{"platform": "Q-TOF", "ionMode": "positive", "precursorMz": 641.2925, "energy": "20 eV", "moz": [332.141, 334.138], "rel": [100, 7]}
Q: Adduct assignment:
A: [2M+Na]+
Q: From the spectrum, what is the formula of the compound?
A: C15H23N3O2S
Q: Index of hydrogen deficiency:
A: 6
